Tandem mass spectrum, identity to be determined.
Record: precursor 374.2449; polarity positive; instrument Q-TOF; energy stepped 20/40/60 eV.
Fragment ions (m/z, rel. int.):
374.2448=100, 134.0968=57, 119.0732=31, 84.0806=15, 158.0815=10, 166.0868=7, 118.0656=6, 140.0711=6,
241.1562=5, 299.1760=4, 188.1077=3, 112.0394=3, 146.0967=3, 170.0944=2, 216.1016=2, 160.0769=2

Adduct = [M+H]+
Formula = C21H31N3O3
Smiles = C1CN(C(=O)C2CC(=O)N(c3ccccc3CC)C2)CCC1OCCCN
